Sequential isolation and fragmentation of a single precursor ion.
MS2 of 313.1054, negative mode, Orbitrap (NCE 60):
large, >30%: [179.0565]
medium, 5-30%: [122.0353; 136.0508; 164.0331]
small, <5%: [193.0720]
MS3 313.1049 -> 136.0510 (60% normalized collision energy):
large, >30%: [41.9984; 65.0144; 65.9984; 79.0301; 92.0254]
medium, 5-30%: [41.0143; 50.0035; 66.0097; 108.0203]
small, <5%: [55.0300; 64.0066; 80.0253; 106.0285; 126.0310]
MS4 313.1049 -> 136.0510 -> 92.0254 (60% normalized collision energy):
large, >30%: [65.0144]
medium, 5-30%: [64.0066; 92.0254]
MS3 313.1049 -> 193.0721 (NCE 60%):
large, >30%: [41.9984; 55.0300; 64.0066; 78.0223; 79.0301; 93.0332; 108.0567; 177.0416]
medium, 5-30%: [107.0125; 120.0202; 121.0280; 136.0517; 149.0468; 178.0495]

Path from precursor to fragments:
C14H13N6O3- -(C6H4N2O)-> C8H9N4O2-
Question: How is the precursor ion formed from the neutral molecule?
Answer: [M-H]-
Question: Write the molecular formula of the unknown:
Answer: C14H14N6O3
Question: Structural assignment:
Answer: n1ccc(NC(=O)Cn2cnc3c2c(=O)n(C)c(=O)n3C)cc1
